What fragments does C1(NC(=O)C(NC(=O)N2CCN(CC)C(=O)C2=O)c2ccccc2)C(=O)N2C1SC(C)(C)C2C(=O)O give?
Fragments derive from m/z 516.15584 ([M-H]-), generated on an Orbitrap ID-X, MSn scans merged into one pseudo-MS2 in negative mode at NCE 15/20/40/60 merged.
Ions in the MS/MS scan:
```
- 41.99825=89
- 71.99103=48
- 74.00672=16
- 99.98593=10
- 128.05022=3
- 163.02170=2
- 171.05911=4
- 173.03495=7
- 190.03252=5
- 233.03798=100
- 238.07380=4
- 287.08493=4
- 330.09059=62
```
